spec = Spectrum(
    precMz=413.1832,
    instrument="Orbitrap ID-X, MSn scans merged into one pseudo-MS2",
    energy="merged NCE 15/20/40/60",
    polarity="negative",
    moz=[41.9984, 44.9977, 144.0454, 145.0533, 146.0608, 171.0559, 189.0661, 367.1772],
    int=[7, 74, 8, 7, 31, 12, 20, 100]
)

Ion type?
[M+HCOO]-
Formula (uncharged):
C20H24N4O3
Ion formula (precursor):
C21H25N4O5-
Annotate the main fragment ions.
367.1772 C20H23N4O3-; 189.0661 C10H9N2O2-; 146.0608 C9H8NO-
Hydrogen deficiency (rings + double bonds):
11
Connectivity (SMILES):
C1CCC(NC(=O)c2ccc3c(c2)CCC(=O)N3)C(c2nccn2CC)O1
Common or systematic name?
N-[(2S,3S)-2-(1-ethyl-1H-imidazol-2-yl)oxan-3-yl]-2-oxo-1,2,3,4-tetrahydroquinoline-6-carboxamide
